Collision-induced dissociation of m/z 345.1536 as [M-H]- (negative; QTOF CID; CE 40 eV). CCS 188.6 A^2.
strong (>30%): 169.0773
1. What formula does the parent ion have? C18H19F2N4O-
2. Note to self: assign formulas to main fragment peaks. 169.0773 C11H9N2-
3. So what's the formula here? C18H20F2N4O
4. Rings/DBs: 10
5. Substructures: amide, tertiary amine, benzene ring, pyrrolidine, pyrimidine
6. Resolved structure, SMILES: Cc1nc(-c2ccccc2)ncc1C(=O)NC1CCN(CC(F)F)C1
7. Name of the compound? N-[1-(2,2-difluoroethyl)pyrrolidin-3-yl]-4-methyl-2-phenylpyrimidine-5-carboxamide
